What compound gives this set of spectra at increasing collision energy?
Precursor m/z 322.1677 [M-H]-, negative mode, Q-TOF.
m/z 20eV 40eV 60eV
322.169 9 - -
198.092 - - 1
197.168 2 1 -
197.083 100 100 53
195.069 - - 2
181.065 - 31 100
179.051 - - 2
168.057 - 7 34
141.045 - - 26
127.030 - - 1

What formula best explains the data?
C18H21N5O
2D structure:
N#Cc1cccc(-c2c[nH]c(CNC(=O)NC3CCCCC3)n2)c1
Chemical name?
3-{[4-(3-cyanophenyl)-1H-imidazol-2-yl]methyl}-1-cyclohexylurea
